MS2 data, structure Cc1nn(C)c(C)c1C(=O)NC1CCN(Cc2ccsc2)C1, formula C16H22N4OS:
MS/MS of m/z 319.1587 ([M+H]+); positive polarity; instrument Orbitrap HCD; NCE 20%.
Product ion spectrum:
+++ [>30%] at m/z 137.0709 [C7H9N2O+] 319.1589 [C16H23N4OS+].
++ [5-30%] at m/z 166.0686 [C9H12NS+] 207.0953.
+ [<5%] at m/z 97.0107 [C5H5S+].
